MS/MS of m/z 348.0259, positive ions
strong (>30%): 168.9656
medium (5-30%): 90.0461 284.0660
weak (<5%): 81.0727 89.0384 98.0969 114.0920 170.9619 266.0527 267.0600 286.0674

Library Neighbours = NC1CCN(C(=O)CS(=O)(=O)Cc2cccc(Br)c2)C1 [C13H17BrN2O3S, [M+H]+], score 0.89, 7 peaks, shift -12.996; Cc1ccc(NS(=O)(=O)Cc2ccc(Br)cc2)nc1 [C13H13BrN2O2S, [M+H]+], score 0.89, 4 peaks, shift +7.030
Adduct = [M+H]+
Neutral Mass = 347.0191
Formula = C13H18BrNO3S
Precursor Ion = C13H19BrNO3S+
Fragments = 168.9656 C7H6Br+; 98.0969 C6H12N+; 90.0461 C7H6+; 89.0384 C7H5+
Groups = alcohol, sulfonamide, benzene ring, aryl bromide
Name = 1-(4-bromophenyl)-N-(2-hydroxycyclohexyl)methanesulfonamide
Smiles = O=S(=O)(Cc1ccc(Br)cc1)NC1CCCCC1O
Instrument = Bruker timsTOF Pro 2
Collision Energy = 20/40/60 eV combined
Ccs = 178.4
